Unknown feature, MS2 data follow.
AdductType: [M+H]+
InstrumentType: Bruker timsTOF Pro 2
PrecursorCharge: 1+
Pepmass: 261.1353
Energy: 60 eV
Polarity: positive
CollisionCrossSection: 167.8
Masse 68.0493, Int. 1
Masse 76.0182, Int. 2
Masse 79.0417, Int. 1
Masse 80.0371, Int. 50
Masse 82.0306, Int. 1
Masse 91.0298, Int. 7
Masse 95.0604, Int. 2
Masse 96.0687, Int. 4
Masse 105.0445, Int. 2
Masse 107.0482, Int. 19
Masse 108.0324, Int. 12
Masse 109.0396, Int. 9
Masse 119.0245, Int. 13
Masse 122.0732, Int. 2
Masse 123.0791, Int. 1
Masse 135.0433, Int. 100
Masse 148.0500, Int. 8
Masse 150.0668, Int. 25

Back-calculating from [M+H]+, 261.1353 - 1.0073 yields a neutral mass of 260.1280 Da.
10 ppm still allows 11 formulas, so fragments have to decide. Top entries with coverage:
C10H17FN4O3 -1.7 ppm, 40%
C13H16N4O2 +2.7 ppm, 100%
C11H21N2O3P -3.7 ppm, 49%
C12H21ClN2O2 -4.4 ppm, 34%
C8H17ClN8 +6.0 ppm, 92%
Second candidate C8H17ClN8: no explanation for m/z 82.0306. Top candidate C13H16N4O2: C4H4NO+.
Fragment-based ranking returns C13H16N4O2; error = +2.7 ppm, RDBE = 8.
Product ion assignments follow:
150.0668 C7H8N3O+, loss of C6H9NO
148.0500 C7H6N3O+, loss of C6H11NO
119.0245 C6H3N2O+, loss of C7H14N2O
109.0396 C5H5N2O+, loss of C8H12N2O
108.0324 C5H4N2O+, loss of C8H13N2O
96.0687 C5H8N2+, loss of C8H9N2O2
91.0298 C5H3N2+, loss of C8H14N2O2
80.0371 C4H4N2+, loss of C9H13N2O2
Pieces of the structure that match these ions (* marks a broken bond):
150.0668 *C(=O)Nc1ccc(NC)nc1
148.0500 *C(=O)Nc1ccc(NC)nc1
119.0245 *C(=O)Nc1ccc(*)nc1
Solution: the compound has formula C13H16N4O2 and SMILES CCCc1cc(C(=O)Nc2ccc(NC)nc2)no1.
